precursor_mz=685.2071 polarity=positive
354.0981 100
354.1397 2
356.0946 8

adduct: [2M+Na]+
formula: C17H18ClN3O2
precursor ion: C34H36Cl2N6NaO4+
instrument: Bruker timsTOF Pro 2
collision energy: 20 eV
ccs: 253.2
